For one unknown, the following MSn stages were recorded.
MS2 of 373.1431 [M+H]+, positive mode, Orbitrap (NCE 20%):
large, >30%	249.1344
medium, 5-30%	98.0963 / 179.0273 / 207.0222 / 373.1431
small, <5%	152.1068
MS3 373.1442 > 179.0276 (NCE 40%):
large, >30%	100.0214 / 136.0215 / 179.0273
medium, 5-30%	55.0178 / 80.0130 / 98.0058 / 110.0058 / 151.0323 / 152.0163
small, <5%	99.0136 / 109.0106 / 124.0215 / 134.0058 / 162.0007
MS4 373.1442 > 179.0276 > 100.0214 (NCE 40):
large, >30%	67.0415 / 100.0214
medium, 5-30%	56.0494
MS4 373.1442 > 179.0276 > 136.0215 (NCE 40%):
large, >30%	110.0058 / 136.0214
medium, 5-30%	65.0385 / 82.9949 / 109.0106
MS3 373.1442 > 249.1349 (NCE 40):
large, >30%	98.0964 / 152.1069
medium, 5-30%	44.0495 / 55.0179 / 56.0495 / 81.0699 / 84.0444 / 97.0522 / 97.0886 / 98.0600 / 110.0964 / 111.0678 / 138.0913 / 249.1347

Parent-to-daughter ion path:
C17H21N6O2S+ -(C9H14N4O)-> C8H7N2OS+ -(CHNO)-> C7H6NS+
1. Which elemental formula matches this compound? C17H20N6O2S
2. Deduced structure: O=C(CCc1nc(-c2cccs2)no1)N1CCC(Cn2ccnn2)CC1
